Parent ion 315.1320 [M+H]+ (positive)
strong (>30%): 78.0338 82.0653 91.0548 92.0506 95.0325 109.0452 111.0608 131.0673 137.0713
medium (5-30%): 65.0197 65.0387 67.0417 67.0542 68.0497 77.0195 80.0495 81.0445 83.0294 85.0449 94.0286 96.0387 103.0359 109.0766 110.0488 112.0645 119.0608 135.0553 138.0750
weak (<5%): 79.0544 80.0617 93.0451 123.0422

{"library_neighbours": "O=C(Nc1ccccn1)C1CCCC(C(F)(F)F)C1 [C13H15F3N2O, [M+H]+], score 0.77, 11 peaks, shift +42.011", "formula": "C15H17F3N2O2", "smiles": "c1ccnc2c1N(C(=O)C1CCCC(C(F)(F)F)C1)CCO2", "instrument": "Bruker timsTOF Pro 2", "collision_energy": "60 eV", "ccs": "171.6"}
